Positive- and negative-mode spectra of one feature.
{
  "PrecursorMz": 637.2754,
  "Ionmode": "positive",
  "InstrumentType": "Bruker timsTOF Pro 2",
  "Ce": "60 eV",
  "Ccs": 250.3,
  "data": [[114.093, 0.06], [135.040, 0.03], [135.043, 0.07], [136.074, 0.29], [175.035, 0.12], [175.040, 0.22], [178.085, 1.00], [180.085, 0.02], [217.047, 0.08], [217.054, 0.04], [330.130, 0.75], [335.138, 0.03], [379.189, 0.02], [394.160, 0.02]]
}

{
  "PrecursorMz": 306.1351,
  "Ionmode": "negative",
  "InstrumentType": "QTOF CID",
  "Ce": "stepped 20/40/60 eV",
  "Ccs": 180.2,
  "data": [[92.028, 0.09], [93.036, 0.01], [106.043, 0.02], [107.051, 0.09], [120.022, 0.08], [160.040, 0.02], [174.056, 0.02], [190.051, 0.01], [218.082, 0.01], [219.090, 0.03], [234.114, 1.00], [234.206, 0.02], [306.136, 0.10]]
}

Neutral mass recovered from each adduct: 307.1431 from 637.2754 as [2M+Na]+; 307.1424 from 306.1351 as [M-H]-.
Deduce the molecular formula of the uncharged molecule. C16H21NO5
Major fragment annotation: from the [2M+Na]+ precursor, 330.130 C16H21NNaO5+, 178.085 C8H13NNaO2+, 175.040 C10H7O3+, 136.074 C6H11NNaO+, 135.043 C8H7O2+
Resolved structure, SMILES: COc1ccc(C(=O)N(CCC(=O)O)C2CCOCC2)cc1
Library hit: 3-[1-(4-methoxyphenyl)-N-(oxan-4-yl)formamido]propanoic acid
